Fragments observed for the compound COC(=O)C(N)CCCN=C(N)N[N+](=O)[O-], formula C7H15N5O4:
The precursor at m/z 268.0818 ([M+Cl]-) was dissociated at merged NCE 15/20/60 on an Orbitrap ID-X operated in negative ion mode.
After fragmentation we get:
large, 30-100% | 85.999 [CN3O2-], 200.079 [C6H10N5O3-], 232.105 [C7H14N5O4-]
medium, 5-30% | 61.004 [HN2O2-], 67.030 [C3H3N2-], 268.081
small, 0-5% | 40.006 [CN2-], 41.014 [CHN2-], 41.998 [CNO-], 45.993 [NO2-]
